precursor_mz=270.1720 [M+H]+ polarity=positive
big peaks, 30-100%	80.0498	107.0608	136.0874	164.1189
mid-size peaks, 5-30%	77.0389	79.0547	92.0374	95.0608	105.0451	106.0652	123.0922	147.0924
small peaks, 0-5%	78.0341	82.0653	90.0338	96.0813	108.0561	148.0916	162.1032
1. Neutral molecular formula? C15H19N5
2. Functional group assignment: pyridine; pyrimidine
3. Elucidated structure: c12c(nc(C)nc1NCc1ccc(N)nc1)CCCC2
4. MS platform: Bruker timsTOF Pro 2
5. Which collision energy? 60 eV
6. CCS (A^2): 170.1
